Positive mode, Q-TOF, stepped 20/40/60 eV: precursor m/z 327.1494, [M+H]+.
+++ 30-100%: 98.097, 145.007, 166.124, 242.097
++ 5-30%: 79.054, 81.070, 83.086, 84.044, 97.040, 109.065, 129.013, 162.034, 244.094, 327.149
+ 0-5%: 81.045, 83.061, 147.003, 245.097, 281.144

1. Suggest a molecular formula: C14H22N4O3S
2. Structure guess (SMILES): C=CCNC(=O)C1(NS(=O)(=O)c2cnn(C)c2)CCCCC1
